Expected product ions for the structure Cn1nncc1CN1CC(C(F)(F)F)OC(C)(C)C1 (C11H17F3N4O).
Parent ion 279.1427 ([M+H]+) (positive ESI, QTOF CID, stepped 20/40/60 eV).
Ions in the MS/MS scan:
W [up to 5%]: 96.0561 [C4H6N3+]; 124.0371 [C4H5F3N+]; 154.0478 [C5H7F3NO+]; 166.0842 [C7H11F3N+] | M [5 to 30%]: 84.0562 [C3H6N3+]; 140.0323 [C4H5F3NO+] | S [over 30%]: 196.0948 [C8H13F3NO+]; 279.1433 [C11H18F3N4O+]
CCS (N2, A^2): 164.7
